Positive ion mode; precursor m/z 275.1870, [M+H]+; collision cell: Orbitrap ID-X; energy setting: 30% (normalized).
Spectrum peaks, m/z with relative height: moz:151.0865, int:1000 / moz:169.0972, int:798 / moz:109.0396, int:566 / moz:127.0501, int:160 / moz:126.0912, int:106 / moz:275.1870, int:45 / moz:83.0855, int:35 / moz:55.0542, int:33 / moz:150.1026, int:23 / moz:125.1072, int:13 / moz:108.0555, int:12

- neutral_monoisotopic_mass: 274.1794
- Top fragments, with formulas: 151.0865 C8H11N2O+, 109.0396 C5H5N2O+, 83.0855 C6H11+
- Deduce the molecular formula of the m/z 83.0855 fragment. C6H11+
- What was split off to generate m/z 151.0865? C7H12N2
- Top-ranked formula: C15H22N4O
- Rings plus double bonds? 7
- Deduced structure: Cc1cc(-c2nc(C3CCCCC3)no2)nn1C(C)C
